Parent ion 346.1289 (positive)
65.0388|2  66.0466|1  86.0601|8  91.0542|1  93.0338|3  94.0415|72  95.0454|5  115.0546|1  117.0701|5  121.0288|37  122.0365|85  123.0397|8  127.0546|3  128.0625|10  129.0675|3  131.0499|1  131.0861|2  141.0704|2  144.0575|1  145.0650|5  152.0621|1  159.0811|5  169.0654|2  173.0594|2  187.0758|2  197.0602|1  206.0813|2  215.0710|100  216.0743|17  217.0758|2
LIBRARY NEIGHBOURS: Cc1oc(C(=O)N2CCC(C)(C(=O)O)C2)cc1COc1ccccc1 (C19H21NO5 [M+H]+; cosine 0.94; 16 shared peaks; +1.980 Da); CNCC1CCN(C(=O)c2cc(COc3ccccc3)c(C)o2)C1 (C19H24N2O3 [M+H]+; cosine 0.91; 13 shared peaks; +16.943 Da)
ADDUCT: [M+H]+
FORMULA: C18H19NO6
PRECURSOR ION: C18H20NO6+
FRAGMENTS: 215.0710 C13H11O3+; 159.0811 C11H11O+; 145.0650 C10H9O+; 128.0625 C10H8+; 122.0365 C7H6O2+; 121.0288 C7H5O2+; 94.0415 C6H6O+; 86.0601 C4H8NO+
SMILES: Cc1oc(C(=O)N2CCOCC2C(=O)O)cc1COc1ccccc1
INSTRUMENT: Bruker timsTOF Pro 2
COLLISION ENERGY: 40 eV
CCS: 182.7
